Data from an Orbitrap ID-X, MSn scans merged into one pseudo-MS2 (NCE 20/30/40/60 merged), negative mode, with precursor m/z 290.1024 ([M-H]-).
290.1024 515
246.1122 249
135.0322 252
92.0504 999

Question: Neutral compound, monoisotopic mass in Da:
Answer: 291.1107
Question: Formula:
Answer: C15H17NO5
Question: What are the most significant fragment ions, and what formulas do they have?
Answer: 246.1122 C14H16NO3-, 135.0322 C7H5NO2-, 92.0504 C6H6N-
Question: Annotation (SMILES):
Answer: CC(O)C=CC1OC(=O)CC1Nc1ccc(C(=O)O)cc1
Question: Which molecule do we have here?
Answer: Obscurolide A1
